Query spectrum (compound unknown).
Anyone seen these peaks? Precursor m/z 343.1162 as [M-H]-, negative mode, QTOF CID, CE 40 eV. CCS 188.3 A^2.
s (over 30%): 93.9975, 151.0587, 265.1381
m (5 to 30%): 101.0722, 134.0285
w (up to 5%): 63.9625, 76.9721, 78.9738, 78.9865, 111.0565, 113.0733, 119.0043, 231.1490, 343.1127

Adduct [M-H]- -> M = 343.1162 + 1.0073 = 344.1235 Da
Candidates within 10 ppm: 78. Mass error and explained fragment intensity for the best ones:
C13H24ClF2N2O2P +0.8 ppm, 86%
C15H24N2O3S2 +1.9 ppm, 98%
C11H20F3N4O3P +2.8 ppm, 97%
C11H23F2N4O2PS -3.7 ppm, 98%
Rather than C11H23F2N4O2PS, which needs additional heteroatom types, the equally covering C15H24N2O3S2 is selected (+1.9 ppm, RDBE 5).
Sub-formulas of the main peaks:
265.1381 C14H21N2OS-, loss of CH2O2S
151.0587 C9H11S-, loss of C6H12N2O3S
134.0285 C4H8NO2S-, loss of C11H15NOS
101.0722 C4H9N2O-, loss of C11H14O2S2
93.9975 CH4NO2S-, loss of C14H19NOS
Matched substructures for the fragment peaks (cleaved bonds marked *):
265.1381 *NC(C)(C)C(=O)NCc1cc2c(s1)CCCCC2
151.0587 *c1cc2c(s1)CCCCC2
134.0285 *C(C)(C)NS(C)(=O)=O
101.0722 *NC(=O)C(C)(C)N*
The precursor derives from N-({4H,5H,6H,7H,8H-cyclohepta[b]thiophen-2-yl}methyl)-2-methanesulfonamido-2-methylpropanamide (C15H24N2O3S2), SMILES CC(C)(NS(C)(=O)=O)C(=O)NCc1cc2c(s1)CCCCC2.
